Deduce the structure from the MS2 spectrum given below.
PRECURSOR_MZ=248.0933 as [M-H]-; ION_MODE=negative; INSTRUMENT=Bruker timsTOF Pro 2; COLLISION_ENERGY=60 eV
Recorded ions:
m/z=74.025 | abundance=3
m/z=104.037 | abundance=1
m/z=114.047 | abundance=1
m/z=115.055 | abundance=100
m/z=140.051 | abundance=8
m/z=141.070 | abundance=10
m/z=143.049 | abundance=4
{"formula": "C13H15NO4", "smiles": "O=C(NC(CO)C(=O)O)C1Cc2ccccc2C1"}
